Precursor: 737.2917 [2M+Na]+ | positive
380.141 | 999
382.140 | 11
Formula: C19H23N3O2S
Instrument: Bruker timsTOF Pro 2
Collision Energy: 40 eV
Ccs: 264.3
